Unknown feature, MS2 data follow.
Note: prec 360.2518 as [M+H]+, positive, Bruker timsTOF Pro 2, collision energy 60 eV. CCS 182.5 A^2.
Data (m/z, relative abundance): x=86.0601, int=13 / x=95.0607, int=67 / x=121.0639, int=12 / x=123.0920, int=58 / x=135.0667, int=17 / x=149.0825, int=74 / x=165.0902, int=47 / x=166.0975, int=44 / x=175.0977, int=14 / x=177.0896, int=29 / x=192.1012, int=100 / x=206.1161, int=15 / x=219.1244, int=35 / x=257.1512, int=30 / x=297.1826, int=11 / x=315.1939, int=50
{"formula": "C18H29N7O", "smiles": "CN(C)CC1CC(O)CN1c1cc(NCCCc2ccnn2C)ncn1"}
